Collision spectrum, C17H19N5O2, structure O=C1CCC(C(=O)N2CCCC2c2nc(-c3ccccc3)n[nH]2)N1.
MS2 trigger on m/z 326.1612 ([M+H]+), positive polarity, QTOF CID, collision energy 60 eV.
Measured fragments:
peakList = [(146.072, 100, "C8H8N3+"), (104.050, 32, "C7H6N+"), (198.103, 24, "C12H12N3+"), (84.045, 24, "C4H6NO+"), (119.061, 16, "C7H7N2+"), (78.034, 8, "C5H4N+"), (77.039, 6, "C6H5+"), (196.088, 6, "C12H10N3+"), (95.060, 5, "C5H7N2+"), (186.103, 5, "C11H12N3+"), (70.066, 4, "C4H8N+"), (183.079, 4), (92.050, 3, "C6H6N+"), (91.054, 2), (159.079, 2), (158.073, 2, "C9H8N3+")]
Ion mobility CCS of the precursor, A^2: 178.5
